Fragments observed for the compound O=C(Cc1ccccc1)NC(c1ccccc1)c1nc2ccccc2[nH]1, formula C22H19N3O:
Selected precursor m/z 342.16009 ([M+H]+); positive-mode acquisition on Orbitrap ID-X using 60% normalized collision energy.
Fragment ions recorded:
| m/z | rel. int. |
|---|---|
| 91.05372 | 6 |
| 206.08334 | 22 |
| 207.09104 | 100 |
